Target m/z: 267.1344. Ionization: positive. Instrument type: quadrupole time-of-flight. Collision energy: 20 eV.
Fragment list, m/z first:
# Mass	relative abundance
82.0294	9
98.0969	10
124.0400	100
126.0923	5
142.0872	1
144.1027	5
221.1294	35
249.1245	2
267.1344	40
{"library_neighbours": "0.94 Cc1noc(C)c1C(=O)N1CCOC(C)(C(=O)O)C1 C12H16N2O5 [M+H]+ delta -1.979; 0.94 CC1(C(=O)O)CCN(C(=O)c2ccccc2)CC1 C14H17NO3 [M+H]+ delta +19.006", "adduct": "[M+H]+", "formula": "C13H18N2O4", "fragments": "221.1294 C12H17N2O2+; 144.1027 C7H14NO2+; 124.0400 C6H6NO2+; 98.0969 C6H12N+; 82.0294 C4H4NO+", "smiles": "Cc1noc(C)c1C(=O)N1CC(C)C(C)(C(=O)O)C1", "name": "rac-(3R,4R)-1-(3,5-dimethyl-1,2-oxazole-4-carbonyl)-3,4-dimethylpyrrolidine-3-carboxylic acid"}
